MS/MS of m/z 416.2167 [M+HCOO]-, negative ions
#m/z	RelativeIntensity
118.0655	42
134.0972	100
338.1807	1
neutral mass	371.2184
formula	C19H28F3N3O
fragments	134.0972 C9H12N-, 118.0655 C8H8N-
smiles	CC(C)C(C(=O)NCCC1CCN(CC(F)(F)F)CC1)c1cccnc1
name	3-methyl-2-(pyridin-3-yl)-N-{2-[1-(2,2,2-trifluoroethyl)piperidin-4-yl]ethyl}butanamide
instrument	Bruker timsTOF Pro 2
collision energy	40 eV
ccs	197.4
